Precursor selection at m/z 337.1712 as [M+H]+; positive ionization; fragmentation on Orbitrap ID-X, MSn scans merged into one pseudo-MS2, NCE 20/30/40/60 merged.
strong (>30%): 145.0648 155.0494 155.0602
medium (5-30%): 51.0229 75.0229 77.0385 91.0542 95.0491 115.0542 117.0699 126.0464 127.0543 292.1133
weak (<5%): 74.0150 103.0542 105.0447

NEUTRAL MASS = 336.1638
CANDIDATE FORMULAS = C15H29ClN2O2S (+0.3 ppm), C21H21FN2O (+0.4 ppm), C9H24N10S2 (+3.7 ppm), C17H30Cl2O2 (+4.9 ppm); 21 CHNOPSFCl formulas within 5 ppm
FORMULA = C21H21FN2O
PRECURSOR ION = C21H22FN2O+
RDBE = 12
SMILES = CN(C)C(CNC(=O)c1ccc2ccccc2c1)c1ccc(F)cc1
